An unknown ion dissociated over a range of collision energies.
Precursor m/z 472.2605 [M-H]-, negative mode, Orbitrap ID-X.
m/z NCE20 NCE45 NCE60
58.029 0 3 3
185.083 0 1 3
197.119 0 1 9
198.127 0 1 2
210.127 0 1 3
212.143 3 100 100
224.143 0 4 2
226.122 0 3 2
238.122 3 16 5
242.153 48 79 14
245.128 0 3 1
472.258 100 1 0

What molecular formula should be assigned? C29H35N3O3
Give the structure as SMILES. CCc1cccc2c3c([nH]c12)C(CC)(CC(=O)NCC1CC(=O)N(Cc2ccccc2)C1)OCC3
